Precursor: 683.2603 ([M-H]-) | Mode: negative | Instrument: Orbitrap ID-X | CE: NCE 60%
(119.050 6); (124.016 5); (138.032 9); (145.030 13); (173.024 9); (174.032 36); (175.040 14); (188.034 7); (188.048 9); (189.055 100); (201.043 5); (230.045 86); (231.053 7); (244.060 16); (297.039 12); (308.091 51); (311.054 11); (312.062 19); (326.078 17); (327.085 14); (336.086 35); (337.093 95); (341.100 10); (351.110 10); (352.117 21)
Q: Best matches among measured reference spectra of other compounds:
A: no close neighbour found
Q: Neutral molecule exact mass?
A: 684.2683
Q: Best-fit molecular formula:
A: C38H40N2O10
Q: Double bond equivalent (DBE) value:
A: 20
Q: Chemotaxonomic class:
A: Lignans, neolignans and related compounds > Aryltetralin lignans
Q: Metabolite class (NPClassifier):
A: Shikimates and Phenylpropanoids; Lignans
Q: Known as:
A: C38H40N2O10
Q: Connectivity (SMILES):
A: COc1cc(C2c3c(cc(OC)c(O)c3OC)C=C(C(=O)NCCc3ccc(O)cc3)C2C(=O)NCCc2ccc(O)cc2)cc(OC)c1O
Q: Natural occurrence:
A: Monascus pilosus, Litsea hypophaea
